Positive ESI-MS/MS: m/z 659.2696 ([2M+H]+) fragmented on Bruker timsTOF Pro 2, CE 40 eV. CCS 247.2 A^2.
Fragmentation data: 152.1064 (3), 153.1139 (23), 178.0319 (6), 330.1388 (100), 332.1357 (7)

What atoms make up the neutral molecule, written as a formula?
C16H19N5OS
Connectivity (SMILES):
CCc1nnc2n1CCN(Cc1nc(-c3ccsc3)oc1C)C2
Identified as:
4-({3-ethyl-5H,6H,7H,8H-[1,2,4]triazolo[4,3-a]pyrazin-7-yl}methyl)-5-methyl-2-(thiophen-3-yl)-1,3-oxazole
